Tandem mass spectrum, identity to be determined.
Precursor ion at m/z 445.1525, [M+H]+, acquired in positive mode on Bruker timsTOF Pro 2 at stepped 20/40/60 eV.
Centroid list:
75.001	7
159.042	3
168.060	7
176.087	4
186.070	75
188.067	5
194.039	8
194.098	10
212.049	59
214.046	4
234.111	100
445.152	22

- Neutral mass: 444.1443
- Propose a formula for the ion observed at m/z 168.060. C7H10N3S+
- Which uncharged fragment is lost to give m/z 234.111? C8H9N3O2S
- what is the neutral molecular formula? C19H23F3N4O3S
- Rings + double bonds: 9
- Can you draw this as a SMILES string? O=C(NCC(CO)Cc1ccccc1C(F)(F)F)Nc1nnc(C2CCOCC2)s1
